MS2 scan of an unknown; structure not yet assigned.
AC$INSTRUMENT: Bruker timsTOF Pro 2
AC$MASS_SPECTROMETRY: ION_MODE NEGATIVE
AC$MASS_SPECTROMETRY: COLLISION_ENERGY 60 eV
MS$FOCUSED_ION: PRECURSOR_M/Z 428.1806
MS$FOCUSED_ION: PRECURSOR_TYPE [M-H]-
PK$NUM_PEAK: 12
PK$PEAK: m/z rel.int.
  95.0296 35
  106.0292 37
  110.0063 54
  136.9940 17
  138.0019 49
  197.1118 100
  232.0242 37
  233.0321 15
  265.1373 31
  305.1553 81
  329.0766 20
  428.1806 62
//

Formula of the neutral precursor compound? C23H28FN3O2S. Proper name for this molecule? 3-fluoro-N-{4-methyl-5-[3-(1-methylpiperidin-4-yl)pyrrolidine-1-carbonyl]thiophen-2-yl}benzamide. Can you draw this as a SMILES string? Cc1cc(NC(=O)c2cccc(F)c2)sc1C(=O)N1CCC(C2CCN(C)CC2)C1.
